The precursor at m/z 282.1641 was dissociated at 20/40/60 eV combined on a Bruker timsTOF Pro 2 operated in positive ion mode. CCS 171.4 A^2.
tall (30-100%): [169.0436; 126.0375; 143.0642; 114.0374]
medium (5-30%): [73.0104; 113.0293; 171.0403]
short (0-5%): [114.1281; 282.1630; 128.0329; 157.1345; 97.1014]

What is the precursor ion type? [M+H]+
Which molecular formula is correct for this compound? C14H23N3OS
Write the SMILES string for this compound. CCCC1(CNC(=O)NCCc2ncc(C)s2)CC1
Can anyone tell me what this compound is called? 1-[2-(5-methyl-1,3-thiazol-2-yl)ethyl]-3-[(1-propylcyclopropyl)methyl]urea
